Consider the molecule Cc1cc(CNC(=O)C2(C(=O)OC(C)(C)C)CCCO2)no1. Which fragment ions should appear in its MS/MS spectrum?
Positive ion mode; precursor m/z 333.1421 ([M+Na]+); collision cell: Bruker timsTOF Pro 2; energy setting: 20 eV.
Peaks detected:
strong (>30%): 233.0892 [C10H14N2NaO3+] 277.0797 [C11H14N2NaO5+]
medium (5-30%): 135.0529 [C5H8N2NaO+] 209.0919 [C10H13N2O3+]
weak (<5%): 150.0526 [C6H9NNaO2+] 273.1380
